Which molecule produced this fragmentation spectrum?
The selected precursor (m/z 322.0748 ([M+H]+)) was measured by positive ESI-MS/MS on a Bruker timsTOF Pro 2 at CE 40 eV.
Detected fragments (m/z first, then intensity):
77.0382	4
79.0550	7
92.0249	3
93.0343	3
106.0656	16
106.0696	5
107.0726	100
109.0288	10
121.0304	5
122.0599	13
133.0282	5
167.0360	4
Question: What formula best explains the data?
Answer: C15H15NO5S
Question: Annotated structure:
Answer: c1cc(S(=O)(=O)Nc2cccc(C)c2)ccc1OCC(=O)O
